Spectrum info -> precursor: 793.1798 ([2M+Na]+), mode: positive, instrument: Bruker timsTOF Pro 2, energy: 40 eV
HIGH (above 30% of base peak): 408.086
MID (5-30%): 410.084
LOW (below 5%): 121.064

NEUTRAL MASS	385.0959
FORMULA	C18H18F3NO3S
RDBE	9
SMILES	COc1ccc(CN(C2CC2)S(=O)(=O)c2ccccc2C(F)(F)F)cc1
